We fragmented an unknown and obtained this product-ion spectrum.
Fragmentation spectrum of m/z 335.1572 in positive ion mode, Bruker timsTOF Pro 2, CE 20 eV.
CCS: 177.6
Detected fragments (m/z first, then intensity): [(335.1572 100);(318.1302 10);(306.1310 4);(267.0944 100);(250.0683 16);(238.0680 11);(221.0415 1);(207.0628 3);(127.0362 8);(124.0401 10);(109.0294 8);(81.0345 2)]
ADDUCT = [M+H]+
FORMULA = C18H20F2N2O2
SMILES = NCc1cc(C(=O)N(Cc2cc(F)ccc2F)C2CCCC2)co1
